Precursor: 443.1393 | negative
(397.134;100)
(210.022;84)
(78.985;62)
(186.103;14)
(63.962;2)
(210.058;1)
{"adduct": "[M+HCOO]-", "formula": "C20H22N4O3S", "smiles": "Cc1nn(C)c(NC(=O)Nc2ccc(CS(C)(=O)=O)cc2)c1-c1ccccc1", "instrument": "Orbitrap ID-X", "collision_energy": "15% (normalized)"}
